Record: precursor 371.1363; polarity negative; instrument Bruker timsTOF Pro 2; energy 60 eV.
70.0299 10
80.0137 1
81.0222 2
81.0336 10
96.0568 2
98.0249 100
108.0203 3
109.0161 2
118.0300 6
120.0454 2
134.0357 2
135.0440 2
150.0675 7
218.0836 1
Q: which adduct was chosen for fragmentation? [M-H]-
Determine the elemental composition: C18H20N4O5
Assigned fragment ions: 150.0675 C7H8N3O-; 118.0300 C7H4NO-; 108.0203 C4H2N3O-; 98.0249 C4H4NO2-; 81.0336 C5H5O-; 70.0299 C3H4NO-
Molecular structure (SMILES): COc1ccc(CN2CC(C(=O)Nc3ccn(CC(=O)O)n3)CC2=O)cc1
